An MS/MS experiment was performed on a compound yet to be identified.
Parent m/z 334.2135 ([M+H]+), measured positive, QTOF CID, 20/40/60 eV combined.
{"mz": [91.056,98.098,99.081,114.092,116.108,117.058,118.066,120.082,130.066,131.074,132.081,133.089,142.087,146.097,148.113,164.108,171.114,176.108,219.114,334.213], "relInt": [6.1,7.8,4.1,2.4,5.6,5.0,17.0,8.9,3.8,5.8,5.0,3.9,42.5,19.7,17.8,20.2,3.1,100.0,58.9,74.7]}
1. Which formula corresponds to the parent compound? C18H27N3O3
2. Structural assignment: CC1(CO)CCCN1C(=O)NCc1ccccc1N1CCOCC1
